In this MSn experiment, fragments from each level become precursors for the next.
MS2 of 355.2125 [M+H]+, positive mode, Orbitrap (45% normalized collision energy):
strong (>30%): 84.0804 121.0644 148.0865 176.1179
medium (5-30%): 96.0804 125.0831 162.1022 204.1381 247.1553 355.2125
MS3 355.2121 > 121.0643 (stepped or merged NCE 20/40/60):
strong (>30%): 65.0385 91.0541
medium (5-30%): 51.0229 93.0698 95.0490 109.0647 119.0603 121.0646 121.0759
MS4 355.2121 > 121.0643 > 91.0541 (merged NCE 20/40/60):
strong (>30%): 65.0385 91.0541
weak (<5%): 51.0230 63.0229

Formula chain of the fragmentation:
C20H27N4O2+ -(C12H18N4O)-> C8H9O+ -(CH2O)-> C7H7+
FORMULA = C20H26N4O2
SMILES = Cc1cnc(N(C)C2CCCN(C(=O)COc3ccccc3C)C2)nc1
